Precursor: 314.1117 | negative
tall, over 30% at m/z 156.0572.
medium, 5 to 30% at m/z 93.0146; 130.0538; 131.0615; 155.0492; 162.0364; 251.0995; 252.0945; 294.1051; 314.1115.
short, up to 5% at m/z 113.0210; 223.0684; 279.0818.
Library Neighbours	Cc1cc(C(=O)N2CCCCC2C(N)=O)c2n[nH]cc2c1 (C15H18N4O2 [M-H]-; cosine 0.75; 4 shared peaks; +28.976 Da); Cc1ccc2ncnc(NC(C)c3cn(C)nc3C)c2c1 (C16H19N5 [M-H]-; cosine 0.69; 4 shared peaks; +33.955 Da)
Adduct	[M-H]-
Candidate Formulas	C17H15F2N3O (+2.1 ppm), C20H14FN3 (+5.7 ppm), C12H21F3NO3P (-6.8 ppm); 42 CHNOPSFCl formulas within 10 ppm
Formula	C17H15F2N3O
Smiles	Cc1c(C(=O)NC(C)c2ccc(F)cc2F)ccc2cncn12
Instrument	Bruker timsTOF Pro 2
Collision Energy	stepped 20/40/60 eV
Ccs	174.5
